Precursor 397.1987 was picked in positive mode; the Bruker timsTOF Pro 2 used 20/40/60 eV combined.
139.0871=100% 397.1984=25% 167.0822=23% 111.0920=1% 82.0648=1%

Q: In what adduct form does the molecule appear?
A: [M+H]+
Q: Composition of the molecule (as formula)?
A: C20H24N6O3
Q: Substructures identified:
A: amide; urea; pyridine; piperidine
Q: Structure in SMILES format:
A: C1CN(C(=O)CN2CCN(C3CC3)C2=O)CCC1c1nc(-c2ccccn2)no1
Q: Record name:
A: 1-cyclopropyl-3-(2-oxo-2-{4-[3-(pyridin-2-yl)-1,2,4-oxadiazol-5-yl]piperidin-1-yl}ethyl)imidazolidin-2-one
